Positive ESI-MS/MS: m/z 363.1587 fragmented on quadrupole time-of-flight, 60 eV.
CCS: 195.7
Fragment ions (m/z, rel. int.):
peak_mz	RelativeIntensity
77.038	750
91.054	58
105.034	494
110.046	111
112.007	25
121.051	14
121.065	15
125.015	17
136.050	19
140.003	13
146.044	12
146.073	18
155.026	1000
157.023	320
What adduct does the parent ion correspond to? [M+H]+
Anyone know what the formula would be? C18H23ClN4O2
Structure, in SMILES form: CCOc1ccnc(N2CCN(Cc3ccc(OC)c(Cl)c3)CC2)n1
